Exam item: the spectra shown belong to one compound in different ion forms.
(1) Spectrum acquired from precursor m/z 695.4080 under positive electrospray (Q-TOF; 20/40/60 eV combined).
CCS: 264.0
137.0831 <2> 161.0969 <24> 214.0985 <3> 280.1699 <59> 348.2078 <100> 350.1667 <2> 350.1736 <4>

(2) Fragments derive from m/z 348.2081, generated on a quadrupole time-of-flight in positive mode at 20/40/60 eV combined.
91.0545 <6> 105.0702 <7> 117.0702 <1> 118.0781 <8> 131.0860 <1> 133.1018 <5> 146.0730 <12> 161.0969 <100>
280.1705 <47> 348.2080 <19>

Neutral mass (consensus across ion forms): 347.2004 from 695.4080 as [2M+H]+; 347.2008 from 348.2081 as [M+H]+
1. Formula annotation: C22H25N3O
2. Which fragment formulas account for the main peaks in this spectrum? from the [M+H]+ precursor, 280.1705 C19H22NO+, 161.0969 C11H13O+, 118.0781 C9H10+, 105.0702 C8H9+, 91.0545 C7H7+
3. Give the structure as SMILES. CC(C)(C)c1ccc(C(=O)NCc2ccc(Cn3ccnc3)cc2)cc1
